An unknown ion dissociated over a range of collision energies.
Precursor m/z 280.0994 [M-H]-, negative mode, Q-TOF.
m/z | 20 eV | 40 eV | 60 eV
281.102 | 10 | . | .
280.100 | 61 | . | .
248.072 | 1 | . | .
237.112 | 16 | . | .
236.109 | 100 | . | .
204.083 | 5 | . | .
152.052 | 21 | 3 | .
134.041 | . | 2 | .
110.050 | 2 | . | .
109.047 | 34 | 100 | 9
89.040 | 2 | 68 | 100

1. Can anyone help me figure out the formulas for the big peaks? 236.109 C13H15FNO2-, 152.052 C8H7FNO-, 109.047 C7H6F-
2. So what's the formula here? C14H16FNO4
3. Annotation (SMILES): COC1(C(=O)O)CCN(C(=O)c2cccc(F)c2C)C1
